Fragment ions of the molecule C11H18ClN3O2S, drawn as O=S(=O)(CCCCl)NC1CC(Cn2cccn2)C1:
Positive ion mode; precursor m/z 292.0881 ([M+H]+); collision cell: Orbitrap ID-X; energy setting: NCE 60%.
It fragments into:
- 135.0913 <0.04> C8H11N2+
- 84.0804 <0.21> C5H10N+
- 81.0444 <0.27> C4H5N2+
- 69.0444 <0.55> C3H5N2+
- 67.0539 <1.00> C5H7+
- 65.0383 <0.13> C5H5+
- 42.0337 <0.04> C2H4N+
- 41.0384 <0.12> C3H5+
